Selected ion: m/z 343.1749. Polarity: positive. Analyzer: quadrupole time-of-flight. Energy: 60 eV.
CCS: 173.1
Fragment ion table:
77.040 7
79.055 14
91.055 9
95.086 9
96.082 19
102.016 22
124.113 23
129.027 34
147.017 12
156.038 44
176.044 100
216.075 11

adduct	[M+H]+
neutral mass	342.1667
precursor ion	C16H22F3N4O+
fragments	216.075 C9H9F3N3+; 176.044 C6H5F3N3+; 147.017 C5H2F3N2+; 124.113 C8H14N+; 96.082 C6H10N+
formula	C16H21F3N4O
rdbe	7
smiles	C(C)C(=O)N1CCCC1C1CCCN1c1nccc(C(F)(F)F)n1
name	1-{1'-[4-(trifluoromethyl)pyrimidin-2-yl]-[2,2'-bipyrrolidin]-1-yl}propan-1-one
